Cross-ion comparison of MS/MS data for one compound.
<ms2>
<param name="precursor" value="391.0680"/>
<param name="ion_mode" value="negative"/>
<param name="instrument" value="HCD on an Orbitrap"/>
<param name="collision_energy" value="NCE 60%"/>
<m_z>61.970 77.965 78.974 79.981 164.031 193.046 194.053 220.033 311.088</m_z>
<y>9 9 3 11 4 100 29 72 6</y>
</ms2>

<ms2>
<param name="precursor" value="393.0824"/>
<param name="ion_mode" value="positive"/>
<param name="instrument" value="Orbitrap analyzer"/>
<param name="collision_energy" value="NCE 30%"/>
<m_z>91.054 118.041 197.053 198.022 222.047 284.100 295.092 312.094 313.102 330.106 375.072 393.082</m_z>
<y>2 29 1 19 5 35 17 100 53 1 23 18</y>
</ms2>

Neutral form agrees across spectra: 392.0753 from 391.0680 as [M-H]-, 392.0751 from 393.0824 as [M+H]+.
Formula	C17H14F2N4O3S
Fragments	from the [M+H]+ precursor, 375.072 C17H13F2N4O2S+; 313.102 C17H13F2N3O+; 312.094 C17H12F2N3O+; 284.100 C16H12F2N3+; 198.022 C8H8NO3S+
Smiles	NS(=O)(=O)Cc1ccc(C(=O)Nc2cc(-c3cc(F)cc(F)c3)[nH]n2)cc1
